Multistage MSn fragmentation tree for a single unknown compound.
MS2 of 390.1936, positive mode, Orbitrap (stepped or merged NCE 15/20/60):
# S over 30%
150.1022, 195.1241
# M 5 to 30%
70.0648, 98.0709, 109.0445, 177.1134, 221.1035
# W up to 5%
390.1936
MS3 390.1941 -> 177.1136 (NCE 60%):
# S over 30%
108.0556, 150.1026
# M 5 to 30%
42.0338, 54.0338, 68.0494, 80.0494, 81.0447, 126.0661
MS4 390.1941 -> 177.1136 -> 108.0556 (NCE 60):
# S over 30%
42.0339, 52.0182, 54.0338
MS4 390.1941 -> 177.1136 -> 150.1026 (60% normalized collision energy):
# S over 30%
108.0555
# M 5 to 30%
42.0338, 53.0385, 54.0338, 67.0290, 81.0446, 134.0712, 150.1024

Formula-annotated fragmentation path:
C19H25FN5O3+ -(C10H12FNO3)-> C9H13N4+ -(C4H7N)-> C5H6N3+
C19H25FN5O3+ -(C10H12FNO3)-> C9H13N4+ -(CHN)-> C8H12N3+
{"adduct": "[M+H]+", "formula": "C19H24FN5O3", "smiles": "Cn1ccc(N2CCCC(NC(=O)NC(CO)Cc3ccc(F)cc3)C2=O)n1"}
